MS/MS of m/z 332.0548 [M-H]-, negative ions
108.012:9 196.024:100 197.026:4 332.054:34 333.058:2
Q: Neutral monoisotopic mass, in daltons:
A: 333.0617
Q: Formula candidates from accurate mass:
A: C12H16FN3O3S2 (+1.1 ppm), C10H13F2N7S2 (-6.4 ppm), C20H15NS2 (-7.6 ppm), C8H18ClFN5O2PS (+8.8 ppm); 87 CHNOPSFCl formulas within 10 ppm
Q: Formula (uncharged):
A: C12H16FN3O3S2
Q: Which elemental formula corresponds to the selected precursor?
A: C12H15FN3O3S2-
Q: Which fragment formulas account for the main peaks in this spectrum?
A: 196.024 C9H7FNOS-; 108.012 C2H6NO2S-
Q: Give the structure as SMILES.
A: CN(C)S(=O)(=O)N1CSCC1C(=O)Nc1ccc(F)cc1
Q: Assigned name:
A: 3-(dimethylsulfamoyl)-N-(4-fluorophenyl)-1,3-thiazolidine-4-carboxamide
Q: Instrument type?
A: Bruker timsTOF Pro 2
Q: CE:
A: 20 eV
Q: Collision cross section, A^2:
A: 179.0
